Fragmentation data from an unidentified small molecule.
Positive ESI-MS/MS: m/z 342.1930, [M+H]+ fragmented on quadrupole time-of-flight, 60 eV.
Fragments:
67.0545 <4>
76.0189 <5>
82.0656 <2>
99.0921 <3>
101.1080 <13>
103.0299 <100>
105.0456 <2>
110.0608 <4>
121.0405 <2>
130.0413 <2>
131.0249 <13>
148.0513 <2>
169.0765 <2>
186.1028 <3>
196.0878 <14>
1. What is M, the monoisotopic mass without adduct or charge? 341.1852
2. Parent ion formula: C18H24N5O2+
3. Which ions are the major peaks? 196.0878 C12H10N3+, 131.0249 C7H3N2O+, 103.0299 C6H3N2+
4. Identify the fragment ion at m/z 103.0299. C6H3N2+
5. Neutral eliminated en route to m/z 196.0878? C6H14N2O2
6. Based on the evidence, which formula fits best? C18H23N5O2
7. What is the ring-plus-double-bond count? 10
8. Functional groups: amide; tertiary amine; nitrile; pyridine; piperazine
9. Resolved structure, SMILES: CN1CCN(C(=O)C2(NC(=O)c3ccc(C#N)cn3)CCCC2)CC1
